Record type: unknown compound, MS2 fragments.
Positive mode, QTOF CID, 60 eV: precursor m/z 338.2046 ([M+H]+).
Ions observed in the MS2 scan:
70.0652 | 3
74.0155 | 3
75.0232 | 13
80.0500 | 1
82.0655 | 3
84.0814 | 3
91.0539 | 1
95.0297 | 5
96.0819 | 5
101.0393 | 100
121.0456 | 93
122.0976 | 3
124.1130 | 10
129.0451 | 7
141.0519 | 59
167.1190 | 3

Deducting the [M+H]+ adduct from the precursor gives 338.2046 - 1.0073 = 337.1973 Da.
Of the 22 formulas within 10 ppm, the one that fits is C18H25F2N3O (+2.2 ppm, RDBE 7).
My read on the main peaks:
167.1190 C9H15N2O+, loss of C9H11F2N
141.0519 C8H7F2+, loss of C10H19N3O
124.1130 C8H14N+, loss of C10H12F2N2O
96.0819 C6H10N+, loss of C12H16F2N2O
75.0232 C6H3+, loss of C12H23F2N3O
Structural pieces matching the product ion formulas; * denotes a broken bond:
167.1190 *C(=O)NC1CCN(C2CC2)CC1
141.0519 *C(C)c1cc(F)ccc1F
124.1130 *C1CCN(C2CC2)CC1
These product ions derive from CC(c1cc(F)ccc1F)N(C)C(=O)NC1CCN(C2CC2)CC1, molecular formula C18H25F2N3O.
